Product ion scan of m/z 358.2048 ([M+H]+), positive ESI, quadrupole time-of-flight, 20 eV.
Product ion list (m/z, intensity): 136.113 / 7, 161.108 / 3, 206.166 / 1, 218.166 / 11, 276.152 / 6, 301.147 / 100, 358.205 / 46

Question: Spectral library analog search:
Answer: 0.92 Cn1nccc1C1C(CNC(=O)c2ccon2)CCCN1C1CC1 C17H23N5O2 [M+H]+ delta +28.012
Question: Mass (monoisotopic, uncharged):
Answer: 357.1965
Question: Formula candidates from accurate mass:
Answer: C21H28ClN3 (+1.0 ppm), C11H31N7O2S2 (-1.5 ppm), C19H24FN5O (+2.9 ppm), C13H26F3N5O3 (-3.5 ppm); 38 CHNOPSFCl formulas within 10 ppm
Question: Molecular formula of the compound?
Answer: C19H24FN5O
Question: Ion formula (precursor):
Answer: C19H25FN5O+
Question: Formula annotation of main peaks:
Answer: 301.147 C16H18FN4O+; 276.152 C15H19FN3O+
Question: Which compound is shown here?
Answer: N-{[(2R,3S)-1-cyclopropyl-2-(1-methyl-1H-pyrazol-5-yl)piperidin-3-yl]methyl}-3-fluoropyridine-4-carboxamide
Question: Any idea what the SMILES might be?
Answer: Cn1nccc1C1C(CNC(=O)c2ccncc2F)CCCN1C1CC1
